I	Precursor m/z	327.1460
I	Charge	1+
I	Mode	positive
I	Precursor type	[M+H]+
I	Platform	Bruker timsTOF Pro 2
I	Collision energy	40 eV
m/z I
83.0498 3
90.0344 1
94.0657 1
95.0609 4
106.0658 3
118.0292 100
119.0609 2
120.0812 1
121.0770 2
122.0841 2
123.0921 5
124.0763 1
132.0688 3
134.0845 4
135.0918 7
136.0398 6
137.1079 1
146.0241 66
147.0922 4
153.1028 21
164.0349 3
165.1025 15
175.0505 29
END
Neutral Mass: 326.1379
Precursor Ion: C17H19N4O3+
Formula: C17H18N4O3
Smiles: Cn1nccc1C1OCCC1CNC(=O)c1nccc2occc12
